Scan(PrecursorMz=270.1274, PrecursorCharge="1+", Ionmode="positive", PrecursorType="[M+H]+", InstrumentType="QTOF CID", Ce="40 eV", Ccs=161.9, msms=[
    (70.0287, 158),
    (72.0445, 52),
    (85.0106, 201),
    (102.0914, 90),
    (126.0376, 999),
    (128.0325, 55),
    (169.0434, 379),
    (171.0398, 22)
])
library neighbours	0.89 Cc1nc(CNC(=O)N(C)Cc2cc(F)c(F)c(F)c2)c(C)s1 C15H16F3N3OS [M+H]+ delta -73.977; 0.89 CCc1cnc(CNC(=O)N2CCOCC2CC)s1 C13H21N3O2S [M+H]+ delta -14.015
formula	C12H19N3O2S
smiles	Cc1nc(CCNC(=O)N2CCOCC2C)cs1
